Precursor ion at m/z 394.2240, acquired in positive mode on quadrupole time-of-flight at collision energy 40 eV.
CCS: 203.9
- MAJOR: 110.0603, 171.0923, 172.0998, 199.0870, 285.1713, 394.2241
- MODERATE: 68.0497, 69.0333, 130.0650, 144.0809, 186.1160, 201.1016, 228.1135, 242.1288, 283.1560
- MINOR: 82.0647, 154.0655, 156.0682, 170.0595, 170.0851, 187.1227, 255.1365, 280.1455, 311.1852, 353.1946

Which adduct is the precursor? [M+H]+. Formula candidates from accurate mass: C22H27N5O2 (+0.6 ppm), C11H30ClF2N9O2 (-3.0 ppm), C21H32ClN3O2 (-4.0 ppm); 45 CHNOPSFCl formulas within 10 ppm. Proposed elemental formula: C22H27N5O2. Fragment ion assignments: 285.1713 C16H21N4O+; 199.0870 C12H11N2O+; 172.0998 C11H12N2+; 171.0923 C11H11N2+; 110.0603 C6H8NO+. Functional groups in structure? amide; tertiary amine; benzene ring; pyridine; piperazine. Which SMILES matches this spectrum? Cc1noc(C)c1CN1CCN(C(=O)c2cc(N(C)C)nc3ccccc23)CC1.
